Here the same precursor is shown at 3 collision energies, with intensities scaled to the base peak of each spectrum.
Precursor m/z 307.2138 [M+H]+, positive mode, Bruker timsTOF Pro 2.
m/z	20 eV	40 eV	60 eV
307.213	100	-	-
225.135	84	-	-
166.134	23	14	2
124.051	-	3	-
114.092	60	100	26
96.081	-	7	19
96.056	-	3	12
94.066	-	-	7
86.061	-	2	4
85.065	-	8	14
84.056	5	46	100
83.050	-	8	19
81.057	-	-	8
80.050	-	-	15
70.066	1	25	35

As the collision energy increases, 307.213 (C16H27N4O2+) gives way to 84.056 (C3H6N3+) as the dominant ion.
1. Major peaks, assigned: 225.135 C10H17N4O2+; 166.134 C9H16N3+; 114.092 C6H12NO+; 96.081 C6H10N+; 96.056 C4H6N3+; 85.065 C5H9O+; 84.056 C3H6N3+; 83.050 C5H7O+
2. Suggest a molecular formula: C16H26N4O2
3. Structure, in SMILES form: O=C(CNCC1CCCO1)Nc1ccnn1C1CCCCC1
